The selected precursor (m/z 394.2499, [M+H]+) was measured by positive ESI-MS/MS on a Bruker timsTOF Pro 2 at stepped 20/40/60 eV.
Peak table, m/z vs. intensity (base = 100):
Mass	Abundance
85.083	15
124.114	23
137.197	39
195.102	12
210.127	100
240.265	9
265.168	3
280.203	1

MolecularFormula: C24H31N3O2. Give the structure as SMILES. OC1(C2CC2)CCN(C(=O)NCc2ccc(N(CC)c3ccccc3)cc2)CC1.
